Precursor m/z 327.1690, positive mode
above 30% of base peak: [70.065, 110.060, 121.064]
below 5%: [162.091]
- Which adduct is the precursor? [M+H]+
- Candidate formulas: C19H25ClF2 (+1.3 ppm), C13H27ClN2O5 (+2.7 ppm), C19H22N2O3 (-4.0 ppm); 22 CHNOPSFCl formulas within 5 ppm
- Give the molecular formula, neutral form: C19H22N2O3
- Structure, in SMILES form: c1(OC)ccc(CC(=O)N2CCC(Oc3ccc(C)cn3)C2)cc1
- Instrument: Orbitrap ID-X
- Collision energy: NCE 60
